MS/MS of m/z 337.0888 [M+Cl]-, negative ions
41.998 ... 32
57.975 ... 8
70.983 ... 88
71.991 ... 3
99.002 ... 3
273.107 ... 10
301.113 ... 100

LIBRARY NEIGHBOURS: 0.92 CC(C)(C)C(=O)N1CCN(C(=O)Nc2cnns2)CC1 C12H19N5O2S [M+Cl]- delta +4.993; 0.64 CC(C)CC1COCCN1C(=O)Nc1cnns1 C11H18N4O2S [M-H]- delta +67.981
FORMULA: C15H18N4OS
FRAGMENTS: 301.113 C15H17N4OS-; 41.998 CNO-
SMILES: Cc1ccc(C)c(C2CCCN2C(=O)Nc2cnns2)c1
INSTRUMENT: Orbitrap ID-X, MSn scans merged into one pseudo-MS2
COLLISION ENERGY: NCE 15/20/40/60 merged
